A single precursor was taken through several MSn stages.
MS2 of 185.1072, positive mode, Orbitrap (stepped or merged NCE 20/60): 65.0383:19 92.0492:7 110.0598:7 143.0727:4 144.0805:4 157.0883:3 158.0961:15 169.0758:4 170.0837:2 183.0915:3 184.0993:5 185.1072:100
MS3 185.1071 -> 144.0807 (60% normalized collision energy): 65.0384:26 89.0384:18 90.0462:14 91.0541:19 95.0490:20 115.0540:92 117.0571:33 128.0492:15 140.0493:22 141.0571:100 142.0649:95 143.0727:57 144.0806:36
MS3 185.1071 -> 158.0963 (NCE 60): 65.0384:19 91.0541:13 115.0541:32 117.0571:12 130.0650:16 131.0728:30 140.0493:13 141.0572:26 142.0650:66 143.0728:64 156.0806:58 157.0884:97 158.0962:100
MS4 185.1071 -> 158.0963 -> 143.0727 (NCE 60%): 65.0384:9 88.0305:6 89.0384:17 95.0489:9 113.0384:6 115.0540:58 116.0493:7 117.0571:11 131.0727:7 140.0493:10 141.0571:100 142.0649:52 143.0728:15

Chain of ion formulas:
C12H13N2+ -(C2H3N)-> C10H10N+
C12H13N2+ -(CHN)-> C11H12N+ -(CH3)-> C10H9N+
adduct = [M+H]+
formula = C12H12N2
name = 5,5'-Dimethyl-2,2'-bipyridine
smiles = Cc1ccc(-c2ccc(C)cn2)nc1
